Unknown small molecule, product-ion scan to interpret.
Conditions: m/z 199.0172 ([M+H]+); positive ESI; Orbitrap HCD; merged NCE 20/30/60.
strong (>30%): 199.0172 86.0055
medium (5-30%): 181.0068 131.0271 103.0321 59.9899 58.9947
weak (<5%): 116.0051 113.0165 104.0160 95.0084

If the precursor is [M+H]+, then M = 199.0172 - 1.0073 = 198.0099 Da.
Entry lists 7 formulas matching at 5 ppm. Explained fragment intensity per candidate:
C7H6N2O3S +0.1 ppm, 94%
C5H8F2N2S2 +1.1 ppm, 68%
C6H8ClFO4 +2.1 ppm, 19%
C7H3F5O -2.4 ppm, 15%
C5H8FO5P +3.0 ppm, 10%
The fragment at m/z 181.0068 argues against C5H8F2N2S2, since only C7H6N2O3S gives a fit, namely C7H5N2O2S+.
Result: C7H6N2O3S explains the most MS/MS signal at +0.1 ppm, RDBE 6.
Fragment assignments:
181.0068 C7H5N2O2S+, loss of water (H2O)
113.0165 C4H5N2S+, loss of C3H2O3
58.9947 C2H3S+, loss of C5H4N2O3
Parts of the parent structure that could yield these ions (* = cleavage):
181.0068 *C(=O)c1cnc2n(c1=O)CCS2
What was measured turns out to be c1nc2n(c(=O)c1C(=O)O)CCS2, i.e. C7H6N2O3S.
